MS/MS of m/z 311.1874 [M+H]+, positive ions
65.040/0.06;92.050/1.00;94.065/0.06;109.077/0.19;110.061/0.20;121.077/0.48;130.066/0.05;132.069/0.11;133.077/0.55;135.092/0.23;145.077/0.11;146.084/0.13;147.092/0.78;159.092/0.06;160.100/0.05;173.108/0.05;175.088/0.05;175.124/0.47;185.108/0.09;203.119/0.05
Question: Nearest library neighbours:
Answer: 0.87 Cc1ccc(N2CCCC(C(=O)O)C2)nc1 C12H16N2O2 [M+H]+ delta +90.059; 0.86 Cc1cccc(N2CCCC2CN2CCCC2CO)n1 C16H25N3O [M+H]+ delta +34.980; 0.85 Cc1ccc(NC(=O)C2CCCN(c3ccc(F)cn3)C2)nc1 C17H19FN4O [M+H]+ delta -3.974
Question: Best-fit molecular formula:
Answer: C18H22N4O
Question: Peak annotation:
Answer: 175.124 C11H15N2+, 147.092 C9H11N2+, 133.077 C8H9N2+, 121.077 C7H9N2+, 92.050 C6H6N+
Question: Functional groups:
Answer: amide, pyridine, piperidine
Question: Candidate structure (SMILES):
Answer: Cc1ccc(NC(=O)C2CCCN(c3cc(C)ccn3)C2)nc1
Question: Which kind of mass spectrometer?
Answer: Bruker timsTOF Pro 2
Question: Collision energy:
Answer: 60 eV
Question: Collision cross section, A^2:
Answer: 176.8
